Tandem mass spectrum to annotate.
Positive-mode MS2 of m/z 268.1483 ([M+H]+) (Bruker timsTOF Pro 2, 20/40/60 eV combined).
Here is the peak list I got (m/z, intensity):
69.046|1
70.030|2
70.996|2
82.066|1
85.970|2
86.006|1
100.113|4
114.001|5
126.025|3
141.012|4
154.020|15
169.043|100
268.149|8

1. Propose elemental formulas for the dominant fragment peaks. 169.043 C7H9N2OS+, 154.020 C6H6N2OS+, 141.012 C5H5N2OS+, 100.113 C6H14N+
2. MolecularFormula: C13H21N3OS
3. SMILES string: c1(CC)nc(C)c(NC(=O)N(CC)CC(=C)C)s1
